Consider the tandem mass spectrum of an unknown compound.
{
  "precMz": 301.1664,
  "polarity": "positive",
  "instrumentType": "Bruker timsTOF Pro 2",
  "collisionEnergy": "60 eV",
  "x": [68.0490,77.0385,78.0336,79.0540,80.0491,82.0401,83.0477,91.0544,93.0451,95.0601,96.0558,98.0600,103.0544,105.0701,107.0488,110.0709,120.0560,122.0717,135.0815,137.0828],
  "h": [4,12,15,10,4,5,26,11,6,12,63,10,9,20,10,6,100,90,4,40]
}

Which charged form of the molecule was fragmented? [M+H]+
Which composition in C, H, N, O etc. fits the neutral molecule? C16H20N4O2
Functional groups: amide, benzene ring
Structure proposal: n12ncnc1CCC(NC(=O)COc1ccc(C)c(C)c1)C2
